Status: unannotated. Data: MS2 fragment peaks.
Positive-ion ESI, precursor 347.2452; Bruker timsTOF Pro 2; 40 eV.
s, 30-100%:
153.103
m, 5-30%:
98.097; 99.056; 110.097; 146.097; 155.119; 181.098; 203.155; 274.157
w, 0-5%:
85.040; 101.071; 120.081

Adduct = [M+H]+
Formula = C19H30N4O2
Smiles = CC(C(=O)NC(=O)NC(C)(C)C)N1CCC(Nc2ccccc2)CC1
